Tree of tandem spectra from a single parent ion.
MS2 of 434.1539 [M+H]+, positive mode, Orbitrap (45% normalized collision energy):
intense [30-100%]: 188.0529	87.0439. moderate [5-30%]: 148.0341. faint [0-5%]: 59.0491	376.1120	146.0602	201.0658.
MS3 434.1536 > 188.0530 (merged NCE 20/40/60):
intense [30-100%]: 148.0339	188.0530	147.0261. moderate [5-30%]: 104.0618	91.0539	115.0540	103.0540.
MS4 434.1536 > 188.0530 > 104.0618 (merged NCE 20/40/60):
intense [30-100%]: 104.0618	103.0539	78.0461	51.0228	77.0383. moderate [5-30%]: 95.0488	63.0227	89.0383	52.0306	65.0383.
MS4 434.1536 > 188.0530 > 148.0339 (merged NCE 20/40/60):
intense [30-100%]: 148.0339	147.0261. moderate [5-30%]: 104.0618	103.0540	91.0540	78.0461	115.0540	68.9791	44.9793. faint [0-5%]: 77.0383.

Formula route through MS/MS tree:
C24H24N3O3S+ -(C13H14N2O3)-> C11H10NS+ -(C2H2N)-> C9H8S+
1. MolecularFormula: C24H23N3O3S
2. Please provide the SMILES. Cc1ccc(-c2csc(Cn3nc(CC4OCCCO4)c4ccccc4c3=O)n2)cc1
3. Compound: PHT-7.3
